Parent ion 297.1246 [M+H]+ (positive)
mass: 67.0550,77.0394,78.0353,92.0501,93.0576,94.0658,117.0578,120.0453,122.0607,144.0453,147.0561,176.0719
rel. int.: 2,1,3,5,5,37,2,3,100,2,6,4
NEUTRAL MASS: 296.1161
FORMULA: C17H16N2O3
RDBE: 11
GROUPS: ester; amide; methoxy; benzene ring; pyridine
SMILES: COC(=O)c1ccc2c(c1)CN(C(=O)c1ccc(C)nc1)C2
NAME: methyl 2-(6-methylpyridine-3-carbonyl)-2,3-dihydro-1H-isoindole-5-carboxylate
INSTRUMENT: Bruker timsTOF Pro 2
COLLISION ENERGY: 40 eV
